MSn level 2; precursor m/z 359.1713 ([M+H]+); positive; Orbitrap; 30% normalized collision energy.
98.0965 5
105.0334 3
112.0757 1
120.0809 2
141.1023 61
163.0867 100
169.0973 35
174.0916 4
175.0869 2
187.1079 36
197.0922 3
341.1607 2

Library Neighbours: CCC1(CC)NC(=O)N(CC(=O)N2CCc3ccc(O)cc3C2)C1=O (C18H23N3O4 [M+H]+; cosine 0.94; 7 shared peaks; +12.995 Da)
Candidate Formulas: C18H22N4O4 (-0.2 ppm), C16H24F2N4OS (+0.4 ppm), C11H22N10O2S (-2.1 ppm), C17H26O8 (+3.5 ppm), C11H19F5N8 (-3.5 ppm); 35 CHNOPSFCl formulas within 5 ppm
Formula: C18H22N4O4
Diagnostic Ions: 105.0334 = benzoyl
Smiles: CCC1(CC)NC(=O)N(CC(=O)Nc2ccc3c(c2)C(=O)NCC3)C1=O
